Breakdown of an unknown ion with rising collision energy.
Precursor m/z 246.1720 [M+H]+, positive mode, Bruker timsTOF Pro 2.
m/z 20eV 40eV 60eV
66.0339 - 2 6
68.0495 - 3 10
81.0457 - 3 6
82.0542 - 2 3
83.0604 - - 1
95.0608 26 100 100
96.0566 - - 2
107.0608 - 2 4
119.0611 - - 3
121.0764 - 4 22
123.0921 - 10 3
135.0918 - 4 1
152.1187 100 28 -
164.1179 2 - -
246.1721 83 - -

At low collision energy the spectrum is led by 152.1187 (C8H14N3+); at high energy, 95.0608 (C5H7N2+) takes over.
Formula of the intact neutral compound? C13H19N5
Library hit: ({5H,6H,7H,8H-imidazo[1,2-a]pyridin-6-yl}methyl)[(3-methyl-1H-pyrazol-4-yl)methyl]amine
Any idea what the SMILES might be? Cc1n[nH]cc1CNCC1CCc2nccn2C1
